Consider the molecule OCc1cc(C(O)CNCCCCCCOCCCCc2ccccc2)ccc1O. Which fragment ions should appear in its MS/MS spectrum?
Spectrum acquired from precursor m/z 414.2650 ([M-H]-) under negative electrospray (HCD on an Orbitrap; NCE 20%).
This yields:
414.2639 (100) 396.2534 (83) 394.2379 (5) 46.0308 (2)
